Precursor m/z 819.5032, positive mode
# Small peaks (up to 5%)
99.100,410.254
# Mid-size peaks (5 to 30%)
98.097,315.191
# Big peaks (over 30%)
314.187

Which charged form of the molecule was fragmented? [2M+H]+
Empirical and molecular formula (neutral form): C23H31N5O2
Predicted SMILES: C1CCCC(c2c(C)n[nH]c2C)N(C(=O)NCCc2c[nH]c3ccc(OC)cc23)C1
Instrument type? Bruker timsTOF Pro 2
Energy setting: 40 eV
Collision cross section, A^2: 281.6
